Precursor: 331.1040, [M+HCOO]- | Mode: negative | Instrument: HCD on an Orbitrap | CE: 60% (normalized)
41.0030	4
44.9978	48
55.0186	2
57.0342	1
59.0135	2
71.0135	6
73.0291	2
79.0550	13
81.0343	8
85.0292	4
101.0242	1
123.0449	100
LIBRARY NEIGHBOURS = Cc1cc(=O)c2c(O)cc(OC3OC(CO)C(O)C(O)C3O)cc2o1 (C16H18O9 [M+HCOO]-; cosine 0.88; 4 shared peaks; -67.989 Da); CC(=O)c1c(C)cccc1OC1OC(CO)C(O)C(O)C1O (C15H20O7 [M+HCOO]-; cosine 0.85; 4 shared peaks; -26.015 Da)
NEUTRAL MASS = 286.1053
CANDIDATE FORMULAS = C8H15N8O2P (+0.8 ppm), C13H18O7 (+1.9 ppm), C13H22Cl2F2 (-3.0 ppm), C14H17ClF2N2 (+3.4 ppm); 16 CHNOPSFCl formulas within 5 ppm
FORMULA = C13H18O7
PRECURSOR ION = C14H19O9-
FRAGMENTS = 123.0449 C7H7O2-; 81.0343 C5H5O-; 79.0550 C6H7-; 71.0135 C3H3O2-; 44.9978 CHO2-
SMILES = Cc1cc(O)cc(OC2OC(CO)C(O)C(O)C2O)c1
NAME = Orcinol glucoside
